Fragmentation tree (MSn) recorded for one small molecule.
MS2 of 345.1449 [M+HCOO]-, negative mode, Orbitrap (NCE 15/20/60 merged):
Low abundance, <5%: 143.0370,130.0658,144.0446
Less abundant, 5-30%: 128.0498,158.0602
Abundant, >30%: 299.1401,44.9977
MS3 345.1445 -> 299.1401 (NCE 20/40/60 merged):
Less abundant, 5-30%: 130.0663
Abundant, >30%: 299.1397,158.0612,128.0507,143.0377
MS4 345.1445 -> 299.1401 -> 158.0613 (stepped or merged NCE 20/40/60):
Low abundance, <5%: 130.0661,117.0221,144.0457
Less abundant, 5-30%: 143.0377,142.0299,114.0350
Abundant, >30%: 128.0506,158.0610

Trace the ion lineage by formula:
C18H21N2O5- -(CH2O2)-> C17H19N2O3- -(C7H11NO2)-> C10H8NO-
What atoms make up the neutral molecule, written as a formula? C17H20N2O3
Structure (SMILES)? c1cc(C(=O)NCC2CCOCC2)c2cc(OC)ccc2n1
